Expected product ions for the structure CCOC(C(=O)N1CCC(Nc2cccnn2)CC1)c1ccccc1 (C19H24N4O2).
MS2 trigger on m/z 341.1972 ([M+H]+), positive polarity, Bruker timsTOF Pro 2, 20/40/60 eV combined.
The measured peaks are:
s (above 30% of base peak): 148.0878 [C8H10N3+] 162.1035 [C9H12N3+] 267.1616 [C16H19N4+] 295.1560 [C17H19N4O+]
m (5-30%): 79.0557 [C6H7+] 82.0664 [C5H8N+] 91.0554 [C7H7+] 96.0568 [C4H6N3+] 107.0520 [C7H7O+] 108.0569 [C5H6N3+] 118.0662 [C8H8N+] 134.0723 [C7H8N3+] 146.0616 [C9H8NO+] 172.1133 [C12H14N+] 200.1081 [C13H14NO+] 341.1980 [C19H25N4O2+]
w (below 5%): 120.0565 [C6H6N3+] 132.0473 [C8H6NO+] 135.0798 [C9H11O+] 198.0921 [C13H12NO+]
Collision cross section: 176.3
